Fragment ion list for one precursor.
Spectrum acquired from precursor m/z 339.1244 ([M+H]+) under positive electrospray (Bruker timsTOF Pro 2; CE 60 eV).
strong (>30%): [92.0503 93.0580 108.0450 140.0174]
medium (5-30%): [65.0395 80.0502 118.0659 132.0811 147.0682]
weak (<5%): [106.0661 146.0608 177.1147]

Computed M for [M+H]+: 339.1244 - 1.0073 = 338.1171
Accurate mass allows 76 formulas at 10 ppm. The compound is C13H18N6O3S (+3.0 ppm, 8 rings plus double bonds).
Going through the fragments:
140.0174 C6H6NOS+, loss of C7H13N5O2
132.0811 C9H10N+, loss of C4H9N5O3S
118.0659 C8H8N+, loss of C5H11N5O3S
93.0580 C6H7N+, loss of C7H12N5O3S
92.0503 C6H6N+, loss of C7H13N5O3S
80.0502 C5H6N+, loss of C8H13N5O3S
65.0395 C5H5+, loss of C8H14N6O3S
Which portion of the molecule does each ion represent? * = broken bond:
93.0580 *Nc1ccc(*)cc1
92.0503 *Nc1ccc(*)cc1
Conclusion: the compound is CCC(C)C(=O)Nc1ccc(S(=O)(=O)Nc2nnn(C)n2)cc1, formula C13H18N6O3S.
